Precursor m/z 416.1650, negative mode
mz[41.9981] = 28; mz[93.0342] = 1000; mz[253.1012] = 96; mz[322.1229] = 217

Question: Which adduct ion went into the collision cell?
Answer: [M-H]-
Question: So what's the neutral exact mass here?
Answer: 417.1722
Question: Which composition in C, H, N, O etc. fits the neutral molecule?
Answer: C21H27N3O4S
Question: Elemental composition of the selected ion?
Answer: C21H26N3O4S-
Question: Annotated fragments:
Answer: 322.1229 C15H20N3O3S-; 253.1012 C12H17N2O2S-; 93.0342 C6H5O-
Question: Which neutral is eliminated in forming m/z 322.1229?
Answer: C6H6O
Question: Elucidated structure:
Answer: O=S(=O)(CCC)N1CCc2ccc(NC(=O)NCCOc3ccccc3)cc2C1
Question: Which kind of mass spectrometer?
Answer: Orbitrap ID-X
Question: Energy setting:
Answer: 20% (normalized)
